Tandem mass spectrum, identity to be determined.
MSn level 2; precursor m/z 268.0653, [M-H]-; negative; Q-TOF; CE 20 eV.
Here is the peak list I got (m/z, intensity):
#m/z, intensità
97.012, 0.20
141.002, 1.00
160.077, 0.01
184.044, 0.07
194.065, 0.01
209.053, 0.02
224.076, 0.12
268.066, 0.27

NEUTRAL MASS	269.0722
PRECURSOR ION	C12H14NO4S-
FRAGMENTS	224.076 C11H14NO2S-, 184.044 C8H10NO2S-, 97.012 C5H5S-
NEUTRAL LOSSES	CO2 (carbon dioxide) to 224.076
FORMULA	C12H15NO4S
RDBE	6
GROUPS	carboxylic acid, amide, morpholine, thiophene
SMILES	Cc1cscc1C(=O)N1CCOC(CC(=O)O)C1
